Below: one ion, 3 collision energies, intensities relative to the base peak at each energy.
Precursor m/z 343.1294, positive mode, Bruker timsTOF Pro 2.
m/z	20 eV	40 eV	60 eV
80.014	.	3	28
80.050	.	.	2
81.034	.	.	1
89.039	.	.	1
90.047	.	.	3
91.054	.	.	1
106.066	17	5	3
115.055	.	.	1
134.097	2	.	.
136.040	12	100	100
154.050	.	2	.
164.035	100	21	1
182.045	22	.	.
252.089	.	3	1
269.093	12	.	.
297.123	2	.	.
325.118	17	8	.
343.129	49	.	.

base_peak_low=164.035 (C8H6NO3+); base_peak_high=136.040 (C7H6NO2+)
{"adduct": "[M+H]+", "formula": "C18H18N2O5", "smiles": "CC(Cc1ccc(NC(=O)c2ccc3c(n2)OCCO3)cc1)C(=O)O"}
